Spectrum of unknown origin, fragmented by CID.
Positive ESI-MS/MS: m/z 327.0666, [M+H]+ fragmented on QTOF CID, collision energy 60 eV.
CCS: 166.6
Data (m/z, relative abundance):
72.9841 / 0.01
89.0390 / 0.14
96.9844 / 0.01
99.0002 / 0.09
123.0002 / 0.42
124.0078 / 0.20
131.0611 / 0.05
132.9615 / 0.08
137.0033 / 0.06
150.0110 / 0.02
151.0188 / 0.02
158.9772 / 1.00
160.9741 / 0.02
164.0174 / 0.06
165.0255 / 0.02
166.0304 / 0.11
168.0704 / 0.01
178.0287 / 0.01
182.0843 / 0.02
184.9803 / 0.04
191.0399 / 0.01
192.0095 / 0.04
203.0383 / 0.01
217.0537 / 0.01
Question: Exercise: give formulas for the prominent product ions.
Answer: 158.9772 C7H5Cl2+, 131.0611 C8H7N2+, 124.0078 C7H5Cl+, 123.0002 C7H4Cl+, 89.0390 C7H5+
Question: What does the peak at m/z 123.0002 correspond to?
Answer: C7H4Cl+
Question: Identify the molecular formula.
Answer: C15H16Cl2N2O2
Question: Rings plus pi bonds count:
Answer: 8
Question: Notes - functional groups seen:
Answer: benzene ring, aryl chloride
Question: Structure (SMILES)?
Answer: CCOC1CC(c2nc(Cc3cc(Cl)ccc3Cl)no2)C1
